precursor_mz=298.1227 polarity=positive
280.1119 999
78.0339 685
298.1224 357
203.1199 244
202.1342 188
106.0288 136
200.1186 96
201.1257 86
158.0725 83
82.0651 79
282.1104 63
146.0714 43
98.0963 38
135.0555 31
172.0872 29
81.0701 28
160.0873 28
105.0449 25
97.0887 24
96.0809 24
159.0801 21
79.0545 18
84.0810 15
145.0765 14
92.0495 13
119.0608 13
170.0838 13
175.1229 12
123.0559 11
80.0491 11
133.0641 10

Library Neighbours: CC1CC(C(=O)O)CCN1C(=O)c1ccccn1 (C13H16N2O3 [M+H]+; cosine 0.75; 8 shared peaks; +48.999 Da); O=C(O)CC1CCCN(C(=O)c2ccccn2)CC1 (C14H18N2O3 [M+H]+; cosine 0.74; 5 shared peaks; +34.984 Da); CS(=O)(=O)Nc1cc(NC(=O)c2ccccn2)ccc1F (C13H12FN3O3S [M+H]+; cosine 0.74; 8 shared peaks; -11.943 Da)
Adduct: [M+H]+
Formula: C13H19N3O3S
Neutral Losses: H2O (water) to 280.1119
Smiles: CS(=O)(=O)NCC1CCCCN1C(=O)c1ccccn1
Instrument: Bruker timsTOF Pro 2
Collision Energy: 20/40/60 eV combined
Ccs: 160.8
